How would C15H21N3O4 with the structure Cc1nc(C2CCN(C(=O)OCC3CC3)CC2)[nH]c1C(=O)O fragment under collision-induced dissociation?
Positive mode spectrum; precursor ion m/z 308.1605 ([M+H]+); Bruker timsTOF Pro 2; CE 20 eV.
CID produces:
- STRONG (30-100%): 218.0934 [C11H12N3O2+], 236.1034 [C11H14N3O3+], 290.1504 [C15H20N3O3+], 308.1614 [C15H22N3O4+]
- MEDIUM (5-30%): 192.1140 [C10H14N3O+], 246.1610 [C14H20N3O+], 254.1141 [C11H16N3O4+], 264.1716 [C14H22N3O2+]
- WEAK (0-5%): 210.1243 [C10H16N3O2+], 272.1404 [C15H18N3O2+]
Ion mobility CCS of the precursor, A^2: 173.2
